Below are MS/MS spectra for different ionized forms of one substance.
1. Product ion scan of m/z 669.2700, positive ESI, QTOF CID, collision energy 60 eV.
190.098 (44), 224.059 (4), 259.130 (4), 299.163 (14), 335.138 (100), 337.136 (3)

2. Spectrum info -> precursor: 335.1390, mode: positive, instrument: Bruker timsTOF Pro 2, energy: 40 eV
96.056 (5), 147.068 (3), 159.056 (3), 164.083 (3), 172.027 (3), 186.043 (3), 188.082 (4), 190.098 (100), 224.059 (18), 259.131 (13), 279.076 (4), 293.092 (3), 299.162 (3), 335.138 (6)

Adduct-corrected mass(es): 334.1314 from 669.2700 as [2M+H]+, 334.1317 from 335.1390 as [M+H]+.
{"formula": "C15H19ClN6O", "fragments": "from the [2M+H]+ precursor, 335.138 C15H20ClN6O+; 259.130 C12H15N6O+; 224.059 C10H11ClN3O+; 190.098 C10H12N3O+", "smiles": "Cn1ncc(N2CCC(c3nncn3C3CC3)CC2)c(Cl)c1=O"}
